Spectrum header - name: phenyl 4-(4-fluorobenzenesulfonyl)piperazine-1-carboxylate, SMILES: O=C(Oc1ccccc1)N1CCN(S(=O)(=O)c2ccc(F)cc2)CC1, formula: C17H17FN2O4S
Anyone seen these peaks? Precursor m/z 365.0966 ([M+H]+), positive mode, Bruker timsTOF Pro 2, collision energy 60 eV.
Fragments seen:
strong (>30%): 95.0297
medium (5-30%): 75.0228
weak (<5%): 74.0153 123.0356 158.9908
Ion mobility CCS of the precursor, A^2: 179.7
